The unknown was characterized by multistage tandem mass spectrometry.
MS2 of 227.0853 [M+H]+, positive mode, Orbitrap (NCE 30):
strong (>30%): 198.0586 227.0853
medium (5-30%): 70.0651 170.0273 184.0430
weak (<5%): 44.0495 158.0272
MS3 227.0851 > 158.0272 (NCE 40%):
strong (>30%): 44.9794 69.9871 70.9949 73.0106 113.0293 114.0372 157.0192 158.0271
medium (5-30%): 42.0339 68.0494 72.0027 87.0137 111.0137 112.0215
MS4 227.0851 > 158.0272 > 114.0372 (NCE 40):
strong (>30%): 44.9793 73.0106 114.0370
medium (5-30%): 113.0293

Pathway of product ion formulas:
C10H15N2O2S+ -(C4H7N)-> C6H8NO2S+ -(CO2)-> C5H8NS+
1. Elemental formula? C10H14N2O2S
2. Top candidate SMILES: Cc1nc(C2CCCNC2)sc1C(=O)O
